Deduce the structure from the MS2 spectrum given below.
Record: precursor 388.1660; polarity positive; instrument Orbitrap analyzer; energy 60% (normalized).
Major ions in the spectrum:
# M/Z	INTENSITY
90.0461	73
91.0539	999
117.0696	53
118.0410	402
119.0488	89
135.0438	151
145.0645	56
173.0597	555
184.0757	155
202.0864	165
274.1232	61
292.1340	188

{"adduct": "[M+H]+", "formula": "C23H21N3O3", "smiles": "O=C1OC2(CCCN(C(=O)c3ccc(Cn4ccnc4)cc3)C2)c2ccccc21"}
